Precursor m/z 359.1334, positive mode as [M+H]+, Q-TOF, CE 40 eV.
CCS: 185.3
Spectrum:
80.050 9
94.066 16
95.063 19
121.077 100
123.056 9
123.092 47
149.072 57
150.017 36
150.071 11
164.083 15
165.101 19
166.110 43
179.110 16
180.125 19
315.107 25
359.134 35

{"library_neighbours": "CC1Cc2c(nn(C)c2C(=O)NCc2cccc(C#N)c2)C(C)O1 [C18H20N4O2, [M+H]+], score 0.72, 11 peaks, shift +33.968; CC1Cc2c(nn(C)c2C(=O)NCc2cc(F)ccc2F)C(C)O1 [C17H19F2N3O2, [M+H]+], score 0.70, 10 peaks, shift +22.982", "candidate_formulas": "C16H21F2N2O3P (+0.9 ppm), C19H25Cl2FO (-1.5 ppm), C15H17F3N4O3 (+2.4 ppm), C17H23FO5S (+3.1 ppm), C10H18N10O3S (-6.4 ppm); 89 CHNOPSFCl formulas within 10 ppm", "formula": "C15H17F3N4O3", "groups": "amide, pyrazole, trifluoromethyl", "smiles": "c1(C(=O)NCc2cc(C(F)(F)F)no2)c2c(nn1C)C(C)OC(C)C2"}
